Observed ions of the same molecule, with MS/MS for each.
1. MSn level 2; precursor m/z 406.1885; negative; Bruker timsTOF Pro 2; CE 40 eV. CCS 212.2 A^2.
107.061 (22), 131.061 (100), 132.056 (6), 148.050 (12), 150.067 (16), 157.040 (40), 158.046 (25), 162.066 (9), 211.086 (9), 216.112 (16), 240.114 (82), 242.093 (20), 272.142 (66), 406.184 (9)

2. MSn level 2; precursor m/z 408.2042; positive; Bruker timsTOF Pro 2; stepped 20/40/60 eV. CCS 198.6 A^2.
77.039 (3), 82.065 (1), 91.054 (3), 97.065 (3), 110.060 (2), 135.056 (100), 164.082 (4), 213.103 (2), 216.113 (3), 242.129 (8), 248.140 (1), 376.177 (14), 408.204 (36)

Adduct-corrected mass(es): 407.1958 from 406.1885 as [M-H]-, 407.1969 from 408.2042 as [M+H]+.
formula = C22H25N5O3
fragments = from the [M-H]- precursor, 272.142 C15H18N3O2-; 240.114 C14H14N3O-; 157.040 C9H5N2O-; 131.061 C8H7N2-; 107.061 C6H7N2-
smiles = c1(C(=O)N2CCC(OC)(c3nc(Cc4ccccc4)no3)CC2)n[nH]c2c1CCC2
name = 4-(3-benzyl-1,2,4-oxadiazol-5-yl)-1-{1H,4H,5H,6H-cyclopenta[c]pyrazole-3-carbonyl}-4-methoxypiperidine
